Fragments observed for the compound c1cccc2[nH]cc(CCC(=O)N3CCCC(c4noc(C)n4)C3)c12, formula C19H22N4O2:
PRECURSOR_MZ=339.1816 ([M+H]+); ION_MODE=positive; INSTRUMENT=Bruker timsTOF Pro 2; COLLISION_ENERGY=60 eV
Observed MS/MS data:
# dominant [> 30 %]
130.0658
# intermediate [5–30 %]
126.1031 109.0765 103.0545 168.1137
# minor [≤ 5 %]
77.0387 139.0868 97.0765 128.0499 84.0807
